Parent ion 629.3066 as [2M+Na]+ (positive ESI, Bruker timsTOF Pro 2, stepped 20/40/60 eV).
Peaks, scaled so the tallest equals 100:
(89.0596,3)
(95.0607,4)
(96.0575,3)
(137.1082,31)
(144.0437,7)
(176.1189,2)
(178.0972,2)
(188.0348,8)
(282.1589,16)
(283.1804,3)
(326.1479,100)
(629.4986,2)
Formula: C16H21N3O3
Groups: carboxylic acid, tertiary amine, furan, pyrazole
Smiles: c1(C)nn(C(C)C)cc1CN1CCc2occc2C1C(=O)O
